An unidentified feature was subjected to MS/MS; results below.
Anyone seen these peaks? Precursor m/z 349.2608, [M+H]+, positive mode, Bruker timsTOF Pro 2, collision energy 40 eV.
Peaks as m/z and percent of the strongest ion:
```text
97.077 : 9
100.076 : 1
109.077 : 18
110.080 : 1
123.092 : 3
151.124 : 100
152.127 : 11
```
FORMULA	C19H32N4O2
RDBE	6
GROUPS	amide; tertiary amine; piperidine; morpholine; pyrazole
SMILES	Cn1cc(CN2CCCCC2C(=O)N2CCOCC2)c(C(C)(C)C)n1
